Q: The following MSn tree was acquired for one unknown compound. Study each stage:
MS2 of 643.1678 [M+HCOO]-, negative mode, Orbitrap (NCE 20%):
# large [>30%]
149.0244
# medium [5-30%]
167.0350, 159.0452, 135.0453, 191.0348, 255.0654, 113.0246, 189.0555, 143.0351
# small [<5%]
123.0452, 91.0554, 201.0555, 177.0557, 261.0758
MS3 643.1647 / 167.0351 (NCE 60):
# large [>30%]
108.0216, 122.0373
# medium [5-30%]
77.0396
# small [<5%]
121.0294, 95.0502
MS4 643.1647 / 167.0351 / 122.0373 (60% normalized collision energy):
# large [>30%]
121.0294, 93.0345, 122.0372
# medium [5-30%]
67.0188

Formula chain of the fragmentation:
C31H31O15-, minus C23H24O11 gives C8H7O4-, minus CHO2 gives C7H6O2-
- Predicted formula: C30H30O13
- State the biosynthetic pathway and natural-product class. Shikimates and Phenylpropanoids > Phenylethanoids (C6-C2)
- Translate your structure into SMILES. C1=CC(O)(CC(=O)OC2OC(COC(=O)CC3(O)C=CC(=O)C=C3)C(O)C(O)C2OC(=O)Cc2ccccc2)C=CC1=O
- Exam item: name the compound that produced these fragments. Jacaglabroside b
- Biological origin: Jacaranda glabra
